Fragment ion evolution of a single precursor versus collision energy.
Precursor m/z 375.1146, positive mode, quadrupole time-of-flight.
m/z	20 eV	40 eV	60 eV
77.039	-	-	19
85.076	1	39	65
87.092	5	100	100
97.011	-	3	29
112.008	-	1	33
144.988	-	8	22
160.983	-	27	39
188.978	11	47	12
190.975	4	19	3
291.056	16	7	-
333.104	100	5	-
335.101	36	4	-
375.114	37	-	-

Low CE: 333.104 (C14H22ClN2O3S+) most intense. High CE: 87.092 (C4H11N2+) most intense.
State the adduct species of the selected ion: [M+H]+
Main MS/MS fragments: 333.104 C14H22ClN2O3S+, 291.056 C11H16ClN2O3S+, 188.978 C7H6ClO2S+, 160.983 C6H6ClOS+, 144.988 C6H6ClS+, 87.092 C4H11N2+, 85.076 C4H9N2+, 77.039 C6H5+
Provide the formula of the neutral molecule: C16H23ClN2O4S
Please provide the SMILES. CCCOc1cc(C)c(Cl)cc1S(=O)(=O)N1CCN(C(C)=O)CC1
